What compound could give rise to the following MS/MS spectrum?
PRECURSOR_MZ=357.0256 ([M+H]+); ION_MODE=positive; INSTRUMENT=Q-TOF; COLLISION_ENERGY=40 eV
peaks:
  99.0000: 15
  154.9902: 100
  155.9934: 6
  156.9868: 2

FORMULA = C15H8ClF3N2O3
SMILES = Oc1c(Cl)cccc1-c1nc(-c2ccccc2OC(F)(F)F)no1
